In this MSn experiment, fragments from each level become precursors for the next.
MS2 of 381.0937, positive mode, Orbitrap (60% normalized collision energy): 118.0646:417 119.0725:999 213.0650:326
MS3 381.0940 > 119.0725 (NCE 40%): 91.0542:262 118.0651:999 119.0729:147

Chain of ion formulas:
C17H21N2O4S2+ -(C9H12NO4S2)-> C8H9N+
adduct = [M+H]+
formula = C17H20N2O4S2
smiles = Cc1ccc(S(=O)(=O)N2CCc3ccccc32)c(C)c1NS(C)(=O)=O
